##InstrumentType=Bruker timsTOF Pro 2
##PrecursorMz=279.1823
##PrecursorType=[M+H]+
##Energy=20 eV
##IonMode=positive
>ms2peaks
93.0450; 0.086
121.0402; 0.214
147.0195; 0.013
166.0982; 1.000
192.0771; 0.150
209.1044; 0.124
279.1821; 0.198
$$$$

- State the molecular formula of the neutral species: C14H22N4O2
- Which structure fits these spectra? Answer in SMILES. CCC(CC)NC(=O)Nc1cccc(C(=O)N(C)C)n1
